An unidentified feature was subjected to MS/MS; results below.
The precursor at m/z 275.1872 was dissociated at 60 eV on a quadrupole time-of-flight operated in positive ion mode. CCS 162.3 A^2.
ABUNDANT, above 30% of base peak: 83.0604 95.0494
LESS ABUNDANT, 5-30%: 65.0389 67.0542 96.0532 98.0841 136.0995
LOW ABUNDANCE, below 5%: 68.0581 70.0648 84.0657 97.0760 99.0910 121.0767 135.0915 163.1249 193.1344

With [M+H]+ as the ion type, we get M = 275.1872 - 1.0073 = 274.1799.
Accurate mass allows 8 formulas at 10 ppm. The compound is C15H22N4O (+2.1 ppm, 7 rings plus double bonds).
Formulas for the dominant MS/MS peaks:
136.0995 C8H12N2+, loss of C7H11N2O
121.0767 C7H9N2+, loss of C8H14N2O
98.0841 C5H10N2+, loss of C10H13N2O
95.0494 C6H7O+, loss of C9H16N4
83.0604 C4H7N2+, loss of C11H16N2O
67.0542 C5H7+, loss of C10H16N4O
65.0389 C5H5+, loss of C10H18N4O
Substructure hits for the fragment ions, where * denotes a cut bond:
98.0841 *C1CN(*)CCN1C
95.0494 *C(=O)C1=CCCC1
83.0604 *c1nccn1C
67.0542 *C1=CCCC1
Record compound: 4-(cyclopent-1-ene-1-carbonyl)-1-methyl-2-(1-methyl-1H-imidazol-2-yl)piperazine [C15H22N4O] CN1CCN(C(=O)C2=CCCC2)CC1c1nccn1C
